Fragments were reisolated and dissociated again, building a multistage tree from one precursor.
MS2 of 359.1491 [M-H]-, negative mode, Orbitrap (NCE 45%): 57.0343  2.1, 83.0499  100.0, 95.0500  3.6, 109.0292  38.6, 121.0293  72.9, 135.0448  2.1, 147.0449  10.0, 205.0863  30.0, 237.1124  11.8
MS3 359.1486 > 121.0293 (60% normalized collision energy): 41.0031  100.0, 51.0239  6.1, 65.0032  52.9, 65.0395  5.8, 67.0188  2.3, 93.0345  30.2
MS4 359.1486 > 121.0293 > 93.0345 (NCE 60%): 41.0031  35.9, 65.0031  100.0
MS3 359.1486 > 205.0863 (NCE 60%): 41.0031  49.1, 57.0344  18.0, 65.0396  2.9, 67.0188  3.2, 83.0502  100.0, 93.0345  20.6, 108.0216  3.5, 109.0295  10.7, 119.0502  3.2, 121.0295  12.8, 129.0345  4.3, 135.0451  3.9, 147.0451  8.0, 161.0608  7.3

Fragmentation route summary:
C20H23O6- -(C13H18O4)-> C7H5O2- -(CO)-> C6H5O-
C20H23O6- -(C8H10O3)-> C12H13O3-
formula	C20H24O6
smiles	COC(CCC(=O)CCc1ccc(O)c(O)c1)Cc1ccc(O)c(O)c1
